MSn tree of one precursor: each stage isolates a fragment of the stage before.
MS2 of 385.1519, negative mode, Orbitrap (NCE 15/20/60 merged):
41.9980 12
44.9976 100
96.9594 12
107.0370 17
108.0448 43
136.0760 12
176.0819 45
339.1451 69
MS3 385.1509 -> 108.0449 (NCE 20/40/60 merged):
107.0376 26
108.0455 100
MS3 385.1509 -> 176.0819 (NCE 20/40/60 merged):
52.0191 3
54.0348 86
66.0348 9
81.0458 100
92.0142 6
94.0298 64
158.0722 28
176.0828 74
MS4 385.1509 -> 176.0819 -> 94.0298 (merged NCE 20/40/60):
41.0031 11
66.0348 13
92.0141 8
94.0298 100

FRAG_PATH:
C19H21N4O5- -(C13H15N3O4)-> C6H6NO-
C19H21N4O5- -(C10H11NO4)-> C9H10N3O- -(C4H6N2)-> C5H4NO-
Adduct	[M+HCOO]-
Formula	C18H20N4O3
Smiles	CCOc1ccccc1NC(=O)NCc1ccc(-c2ccnn2C)o1
